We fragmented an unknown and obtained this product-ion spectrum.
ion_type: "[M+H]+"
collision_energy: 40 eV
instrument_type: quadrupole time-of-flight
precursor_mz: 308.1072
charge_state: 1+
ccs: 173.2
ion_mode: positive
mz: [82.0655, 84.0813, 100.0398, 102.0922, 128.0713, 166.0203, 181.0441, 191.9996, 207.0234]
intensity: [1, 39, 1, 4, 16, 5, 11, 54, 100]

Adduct [M+H]+ -> M = 308.1072 - 1.0073 = 307.0999 Da
How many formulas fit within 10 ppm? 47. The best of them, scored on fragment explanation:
C14H17N3O3S +2.8 ppm, 100%
C13H19ClFNO4 +4.1 ppm, 100%
C12H19FNO5P +4.7 ppm, 100%
C10H21F3NO2PS +5.4 ppm, 93%
C8H18N7O2PS +6.2 ppm, 100%
Coverage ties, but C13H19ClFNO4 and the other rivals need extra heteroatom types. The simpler C14H17N3O3S is right (+2.8 ppm; RDBE 8).
Subformula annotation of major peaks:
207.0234 C9H7N2O2S+, loss of C5H11NO
191.9996 C8H4N2O2S+, loss of C6H14NO
181.0441 C8H9N2OS+, loss of C6H9NO2
166.0203 C7H6N2OS+, loss of C7H12NO2
128.0713 C6H10NO2+, loss of C8H8N2OS
102.0922 C5H12NO+, loss of C9H6N2O2S
84.0813 C5H10N+, loss of C9H8N2O3S; tetrahydropyridinium (piperidine type)
For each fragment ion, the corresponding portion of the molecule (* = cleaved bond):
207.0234 *C(=O)Nc1nc2c(OC)cccc2s1
191.9996 *Oc1cccc2sc(NC(*)=O)nc12
181.0441 *Nc1nc2c(OC)cccc2s1
166.0203 *Nc1nc2c(O*)cccc2s1
Everything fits COc1cccc2sc(NC(=O)N3CCC(O)CC3)nc12, a C14H17N3O3S molecule.
